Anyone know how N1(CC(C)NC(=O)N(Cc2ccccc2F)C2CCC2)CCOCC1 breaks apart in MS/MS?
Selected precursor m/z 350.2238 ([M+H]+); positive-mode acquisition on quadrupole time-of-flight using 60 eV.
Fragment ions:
83.029 66
84.081 22
109.045 999
128.108 177
171.114 27
209.109 60
CCS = 181.2
